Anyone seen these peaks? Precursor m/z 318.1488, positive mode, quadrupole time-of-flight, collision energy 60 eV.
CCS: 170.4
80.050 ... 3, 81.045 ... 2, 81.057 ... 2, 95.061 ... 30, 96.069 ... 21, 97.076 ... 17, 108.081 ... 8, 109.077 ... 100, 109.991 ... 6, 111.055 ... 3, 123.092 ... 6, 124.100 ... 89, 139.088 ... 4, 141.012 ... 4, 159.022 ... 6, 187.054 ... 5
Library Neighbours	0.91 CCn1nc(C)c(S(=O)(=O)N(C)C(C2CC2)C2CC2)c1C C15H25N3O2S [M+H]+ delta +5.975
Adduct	[M+H]+
Formula	C13H23N3O4S
Smiles	CCOC(=O)C(C)CNS(=O)(=O)c1c(C)nn(CC)c1C
